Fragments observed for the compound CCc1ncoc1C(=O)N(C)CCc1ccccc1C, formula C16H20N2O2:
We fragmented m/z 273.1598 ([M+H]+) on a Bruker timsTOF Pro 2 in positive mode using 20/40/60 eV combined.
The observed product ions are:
Peak m/z|I (%)|ion
119.086|100|C9H11+
91.055|56|C7H7+
273.159|55|C16H21N2O2+
117.071|24|C9H9+
104.063|16|C8H8+
77.039|13|C6H5+
103.055|6|C8H7+
124.039|5|C6H6NO2+
Collision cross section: 229.6
